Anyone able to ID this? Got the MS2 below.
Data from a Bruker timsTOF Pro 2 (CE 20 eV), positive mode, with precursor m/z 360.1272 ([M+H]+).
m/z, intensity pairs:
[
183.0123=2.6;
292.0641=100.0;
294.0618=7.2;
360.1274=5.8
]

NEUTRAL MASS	359.1191
PRECURSOR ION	C19H22NO4S+
FRAGMENTS	292.0641 C14H14NO4S+
FORMULA	C19H21NO4S
RDBE	10
GROUPS	amide; sulfone; benzene ring
NAME	N-[3-(cyclopentyloxy)phenyl]-4-methanesulfonylbenzamide
SMILES	CS(=O)(=O)c1ccc(C(=O)Nc2cccc(OC3CCCC3)c2)cc1
